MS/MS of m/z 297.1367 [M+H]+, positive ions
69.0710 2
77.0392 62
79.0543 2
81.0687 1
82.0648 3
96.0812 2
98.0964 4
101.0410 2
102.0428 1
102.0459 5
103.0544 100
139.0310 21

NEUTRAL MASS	296.1292
CANDIDATE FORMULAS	C15H21ClN2O2 (+0.9 ppm), C14H21N2O3P (+1.5 ppm), C13H20ClF3N2 (+9.2 ppm); 30 CHNOPSFCl formulas within 10 ppm
FORMULA	C15H21ClN2O2
RDBE	6
SMILES	CC(NC(=O)N1CCC(C)(O)CC1)c1cccc(Cl)c1
NAME	N-[(1R)-1-(3-chlorophenyl)ethyl]-4-hydroxy-4-methylpiperidine-1-carboxamide
INSTRUMENT	Bruker timsTOF Pro 2
COLLISION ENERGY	60 eV
CCS	172.5
